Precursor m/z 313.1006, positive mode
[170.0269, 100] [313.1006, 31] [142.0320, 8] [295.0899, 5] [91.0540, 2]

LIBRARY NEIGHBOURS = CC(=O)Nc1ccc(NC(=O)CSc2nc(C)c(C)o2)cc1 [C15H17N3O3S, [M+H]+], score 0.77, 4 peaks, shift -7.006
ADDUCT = [M+H]+
FORMULA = C17H16N2O2S
FRAGMENTS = 295.0899 C17H15N2OS+; 170.0269 C7H8NO2S+; 142.0320 C6H8NOS+
NEUTRAL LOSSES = H2O (water) to 295.0899
RDBE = 11
GROUPS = amide, thioether, benzene ring
SMILES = Cc1nc(SCC(=O)Nc2cccc3ccccc23)oc1C
INSTRUMENT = Orbitrap ID-X
COLLISION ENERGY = 20% (normalized)
